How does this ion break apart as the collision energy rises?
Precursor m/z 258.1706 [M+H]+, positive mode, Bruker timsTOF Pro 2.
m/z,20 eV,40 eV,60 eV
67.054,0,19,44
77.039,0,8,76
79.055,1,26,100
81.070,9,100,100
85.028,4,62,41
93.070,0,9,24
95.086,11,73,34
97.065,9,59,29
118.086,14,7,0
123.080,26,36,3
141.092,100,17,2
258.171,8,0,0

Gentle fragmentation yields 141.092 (C8H13O2+) as the main ion, while stronger fragmentation makes 79.055 (C6H7+) the main ion.
FRAGMENTS: 141.092 C8H13O2+; 123.080 C8H11O+; 118.086 C5H12NO2+; 97.065 C6H9O+; 95.086 C7H11+; 93.070 C7H9+; 85.028 C4H5O2+; 81.070 C6H9+
FORMULA: C13H23NO4
SMILES: C(CC(=O)NC(C)(C)C(=O)OC)C1CCCCO1
